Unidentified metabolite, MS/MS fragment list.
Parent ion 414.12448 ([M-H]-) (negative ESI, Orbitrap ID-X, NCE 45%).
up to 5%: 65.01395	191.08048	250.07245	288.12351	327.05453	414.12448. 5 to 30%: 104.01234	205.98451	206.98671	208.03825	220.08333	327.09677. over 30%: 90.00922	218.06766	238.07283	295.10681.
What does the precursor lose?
C4H9NO (morpholine) to 327.05453
Candidate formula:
C19H21N5O4S
Identify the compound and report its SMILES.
O=C(Nc1[nH]nc(N2CCOCC2)c1C#N)c1ccc(S(=O)(=O)CC2CC2)cc1
